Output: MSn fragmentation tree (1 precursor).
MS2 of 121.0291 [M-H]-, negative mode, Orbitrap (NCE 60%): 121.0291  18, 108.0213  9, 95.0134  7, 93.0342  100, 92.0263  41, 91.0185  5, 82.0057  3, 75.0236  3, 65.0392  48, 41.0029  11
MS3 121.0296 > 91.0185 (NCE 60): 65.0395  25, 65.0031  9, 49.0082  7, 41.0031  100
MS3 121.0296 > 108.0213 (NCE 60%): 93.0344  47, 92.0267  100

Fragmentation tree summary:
C7H5O2- -(CH2O)-> C6H3O-
C7H5O2- -(CH)-> C6H4O2-
Best-fit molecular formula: C7H6O2. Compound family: Organooxygen compounds / Carbonyl compounds. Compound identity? 3-hydroxybenzaldehyde. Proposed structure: O=Cc1cccc(O)c1.
